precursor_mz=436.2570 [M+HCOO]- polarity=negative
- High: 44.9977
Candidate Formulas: C20H33N5O3 (+1.2 ppm), C17H34FN5O4 (-1.8 ppm), C15H34ClN9O (+3.4 ppm), C14H34N9O2P (+3.8 ppm), C15H33F4N5O2 (+4.5 ppm); 10 CHNOPSFCl formulas within 5 ppm
Formula: C20H33N5O3
Rdbe: 7
Groups: lactam; methoxy; urea; pyrazole
Smiles: CCC1(C)CN(C(=O)NCC2CC(=O)N(CCOC)C2c2cnn(C)c2C)C1
Instrument: Orbitrap ID-X
Collision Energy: NCE 15
